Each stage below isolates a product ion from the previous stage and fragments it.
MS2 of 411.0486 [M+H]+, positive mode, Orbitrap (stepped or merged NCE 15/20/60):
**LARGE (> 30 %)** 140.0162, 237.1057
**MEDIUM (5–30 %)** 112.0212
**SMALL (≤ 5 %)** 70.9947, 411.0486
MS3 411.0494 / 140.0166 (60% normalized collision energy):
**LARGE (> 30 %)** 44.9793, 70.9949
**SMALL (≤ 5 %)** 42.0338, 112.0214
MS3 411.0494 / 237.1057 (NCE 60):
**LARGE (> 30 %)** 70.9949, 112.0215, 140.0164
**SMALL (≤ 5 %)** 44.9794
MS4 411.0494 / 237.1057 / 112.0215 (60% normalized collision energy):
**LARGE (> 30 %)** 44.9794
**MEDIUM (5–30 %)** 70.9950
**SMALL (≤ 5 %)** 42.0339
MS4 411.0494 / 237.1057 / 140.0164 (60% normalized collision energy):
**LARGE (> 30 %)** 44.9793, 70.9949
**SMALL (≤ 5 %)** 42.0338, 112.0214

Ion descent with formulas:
C16H20BrN4O2S+, minus C10H14BrN3O gives C6H6NOS+
C16H20BrN4O2S+, minus C4H3BrN2O gives C12H17N2OS+, minus C7H11NO gives C5H6NS+
C16H20BrN4O2S+, minus C4H3BrN2O gives C12H17N2OS+, minus C6H11N gives C6H6NOS+
Elemental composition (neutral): C16H19BrN4O2S. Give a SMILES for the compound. Cc1nc(C)c(C(=O)N2CCCC(COc3ncc(Br)cn3)C2)s1.
